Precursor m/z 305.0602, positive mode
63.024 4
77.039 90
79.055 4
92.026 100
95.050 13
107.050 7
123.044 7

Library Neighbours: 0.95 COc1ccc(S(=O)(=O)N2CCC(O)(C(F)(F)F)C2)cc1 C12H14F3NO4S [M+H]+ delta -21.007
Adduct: [M+H]+
Formula: C14H12N2O4S
Fragments: 107.050 C7H7O+; 95.050 C6H7O+; 92.026 C6H4O+; 77.039 C6H5+; 63.024 C5H3+
Diagnostic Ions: 77.039 = phenyl
Groups: methoxy; sulfonamide; benzene ring
Smiles: COc1ccc(S(=O)(=O)Nc2noc3ccccc23)cc1
Instrument: Bruker timsTOF Pro 2
Collision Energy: 60 eV
